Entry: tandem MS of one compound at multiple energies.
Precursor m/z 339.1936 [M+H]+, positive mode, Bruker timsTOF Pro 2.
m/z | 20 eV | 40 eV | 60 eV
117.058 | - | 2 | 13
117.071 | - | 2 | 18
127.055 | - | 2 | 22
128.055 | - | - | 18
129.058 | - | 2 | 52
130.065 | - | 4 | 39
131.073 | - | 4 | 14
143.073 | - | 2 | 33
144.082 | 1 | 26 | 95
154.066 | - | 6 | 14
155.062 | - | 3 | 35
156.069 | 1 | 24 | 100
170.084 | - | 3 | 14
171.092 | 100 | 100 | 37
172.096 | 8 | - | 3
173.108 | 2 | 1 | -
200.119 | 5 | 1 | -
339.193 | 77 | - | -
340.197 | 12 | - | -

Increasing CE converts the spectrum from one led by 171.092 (C11H11N2+) to one led by 156.069 (C10H8N2+).
FORMULA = C18H22N6O
SMILES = COC1CN(Cc2ccnn2-c2ccccc2C)CC1c1c[nH]nn1
NAME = 4-[(3S,4S)-4-methoxy-1-{[1-(2-methylphenyl)-1H-pyrazol-5-yl]methyl}pyrrolidin-3-yl]-1H-1,2,3-triazole
